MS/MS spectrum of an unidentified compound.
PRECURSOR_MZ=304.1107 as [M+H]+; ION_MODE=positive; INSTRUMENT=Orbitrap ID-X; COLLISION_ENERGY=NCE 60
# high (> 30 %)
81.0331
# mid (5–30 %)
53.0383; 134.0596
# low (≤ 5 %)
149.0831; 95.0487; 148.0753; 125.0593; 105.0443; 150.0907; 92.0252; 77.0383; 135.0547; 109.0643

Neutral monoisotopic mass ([M+H]+): 304.1107 - 1.0073 = 303.1034 Da
Formula: C15H17N3O2S, -2.4 ppm, RDBE 9 (one of 23 candidates at 5 ppm).
Sub-formulas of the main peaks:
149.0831 C9H11NO+, loss of C6H7N2OS
134.0596 C8H8NO+, loss of C7H10N2OS
81.0331 C5H5O+, loss of C10H13N3OS
53.0383 C4H5+, loss of C11H13N3O2S
Fragments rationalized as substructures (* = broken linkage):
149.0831 *N=C(C)c1ccc(OC)cc1
81.0331 *Cc1ccco1
These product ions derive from COc1ccc(C(C)=NNC(=S)NCc2ccco2)cc1, molecular formula C15H17N3O2S.
